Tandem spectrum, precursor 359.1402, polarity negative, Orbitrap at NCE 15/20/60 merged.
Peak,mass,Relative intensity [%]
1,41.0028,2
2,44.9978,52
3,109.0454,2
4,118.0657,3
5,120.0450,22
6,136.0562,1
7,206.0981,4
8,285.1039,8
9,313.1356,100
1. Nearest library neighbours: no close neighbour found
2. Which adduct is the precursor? [M+HCOO]-
3. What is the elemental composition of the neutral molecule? C18H19FN2O2
4. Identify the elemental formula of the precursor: C19H20FN2O4-
5. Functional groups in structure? amide; benzene ring; pyridine; aryl fluoride
6. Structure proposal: Cc1ccc(CNC(=O)C2CCOC2c2ccncc2)cc1F
